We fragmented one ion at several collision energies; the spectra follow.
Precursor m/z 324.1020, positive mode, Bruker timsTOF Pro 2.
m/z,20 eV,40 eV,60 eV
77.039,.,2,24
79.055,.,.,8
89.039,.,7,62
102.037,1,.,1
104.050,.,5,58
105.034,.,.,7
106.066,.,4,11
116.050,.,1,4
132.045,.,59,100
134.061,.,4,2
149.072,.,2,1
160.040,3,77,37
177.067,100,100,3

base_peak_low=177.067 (C9H9N2O2+); base_peak_high=132.045 (C8H6NO+)
Q: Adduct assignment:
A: [M+H]+
Q: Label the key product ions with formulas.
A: 177.067 C9H9N2O2+; 160.040 C9H6NO2+; 132.045 C8H6NO+; 106.066 C7H8N+; 104.050 C7H6N+; 89.039 C7H5+; 77.039 C6H5+
Q: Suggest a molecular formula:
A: C14H17N3O4S
Q: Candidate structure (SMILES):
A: NC(=O)NCc1ccc(C(=O)NC2(C(=O)O)CCSC2)cc1
